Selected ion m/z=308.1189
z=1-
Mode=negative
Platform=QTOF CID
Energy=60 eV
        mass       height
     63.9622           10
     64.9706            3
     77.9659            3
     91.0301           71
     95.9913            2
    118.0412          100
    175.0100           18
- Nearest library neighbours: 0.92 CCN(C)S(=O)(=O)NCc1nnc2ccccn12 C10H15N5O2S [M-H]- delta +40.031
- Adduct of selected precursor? [M-H]-
- Which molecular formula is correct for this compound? C13H19N5O2S
- For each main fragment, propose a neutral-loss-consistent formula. 118.0412 C6H4N3-, 64.9706 HO2S-, 63.9622 O2S-
- SMILES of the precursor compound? CC(C1CC1)N(C)S(=O)(=O)NCc1nnc2ccccn12
